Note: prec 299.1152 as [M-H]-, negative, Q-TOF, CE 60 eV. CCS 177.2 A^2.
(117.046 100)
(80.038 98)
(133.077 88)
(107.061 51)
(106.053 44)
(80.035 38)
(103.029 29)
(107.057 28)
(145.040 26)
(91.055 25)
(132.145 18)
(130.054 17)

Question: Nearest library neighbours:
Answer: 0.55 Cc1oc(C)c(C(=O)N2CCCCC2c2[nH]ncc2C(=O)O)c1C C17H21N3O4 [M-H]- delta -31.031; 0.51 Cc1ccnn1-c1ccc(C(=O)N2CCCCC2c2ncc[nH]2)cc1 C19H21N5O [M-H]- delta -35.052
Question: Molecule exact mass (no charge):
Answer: 300.1222
Question: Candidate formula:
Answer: C15H16N4O3
Question: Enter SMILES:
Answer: O=C(O)c1cn[nH]c1C1CCCCN1C(=O)c1ccccn1
